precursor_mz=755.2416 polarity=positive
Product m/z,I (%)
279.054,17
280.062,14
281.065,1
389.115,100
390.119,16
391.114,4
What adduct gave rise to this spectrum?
[2M+Na]+
Formula:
C17H22N2O5S
Canonical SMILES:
c1cc(C(=O)NCCCS(C)(=O)=O)ccc1OCc1c(C)noc1C
Instrument:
Bruker timsTOF Pro 2
Collision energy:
60 eV
CCS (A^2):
252.7
